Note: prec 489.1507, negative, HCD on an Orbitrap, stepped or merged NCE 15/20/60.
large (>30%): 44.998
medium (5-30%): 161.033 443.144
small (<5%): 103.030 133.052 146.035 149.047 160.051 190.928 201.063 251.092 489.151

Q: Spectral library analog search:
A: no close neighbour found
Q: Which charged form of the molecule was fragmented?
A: [M+HCOO]-
Q: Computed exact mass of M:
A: 444.1522
Q: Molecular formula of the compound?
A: C21H19F3N6O2
Q: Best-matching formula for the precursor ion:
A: C22H20F3N6O4-
Q: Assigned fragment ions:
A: 443.144 C21H18F3N6O2-; 161.033 C6H4F3N2-
Q: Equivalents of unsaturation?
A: 14
Q: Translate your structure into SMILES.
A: O=C(Cn1cnc2ncccc2c1=O)N1CC2CN(c3ccc(C(F)(F)F)cn3)CC2C1
